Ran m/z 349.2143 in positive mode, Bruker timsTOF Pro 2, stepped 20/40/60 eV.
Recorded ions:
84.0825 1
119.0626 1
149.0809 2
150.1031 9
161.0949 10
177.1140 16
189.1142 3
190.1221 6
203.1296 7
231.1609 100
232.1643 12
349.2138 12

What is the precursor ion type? [M+H]+
Neutral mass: 348.2062
What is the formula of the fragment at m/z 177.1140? C9H13N4+
Which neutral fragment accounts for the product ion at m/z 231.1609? C7H6N2
Formula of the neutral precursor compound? C20H24N6
Can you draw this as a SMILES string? c1ccc2c(c1)ncn2CC1CCCN1c1cc(NCC2CC2)ncn1
Any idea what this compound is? 6-{2-[(1H-1,3-benzodiazol-1-yl)methyl]pyrrolidin-1-yl}-N-(cyclopropylmethyl)pyrimidin-4-amine
